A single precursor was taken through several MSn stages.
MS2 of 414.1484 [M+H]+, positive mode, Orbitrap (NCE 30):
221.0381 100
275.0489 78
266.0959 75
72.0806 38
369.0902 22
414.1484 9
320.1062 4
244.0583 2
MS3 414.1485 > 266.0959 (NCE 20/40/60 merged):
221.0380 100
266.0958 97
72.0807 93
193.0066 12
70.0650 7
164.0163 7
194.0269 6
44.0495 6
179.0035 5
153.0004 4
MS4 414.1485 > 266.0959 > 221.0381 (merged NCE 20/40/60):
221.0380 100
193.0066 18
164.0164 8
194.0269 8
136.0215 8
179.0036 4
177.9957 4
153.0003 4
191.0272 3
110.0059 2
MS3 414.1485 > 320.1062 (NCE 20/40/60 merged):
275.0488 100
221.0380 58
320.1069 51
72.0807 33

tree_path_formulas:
C21H24N3O4S+ -(C9H8O2)-> C12H16N3O2S+ -(C2H7N)-> C10H9N2O2S+
C21H24N3O4S+ -(C6H6O)-> C15H18N3O3S+
{"formula": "C21H23N3O4S", "smiles": "CN(C)CCN(C(=O)CCOc1ccccc1)c1nc2cc3c(cc2s1)OCO3"}
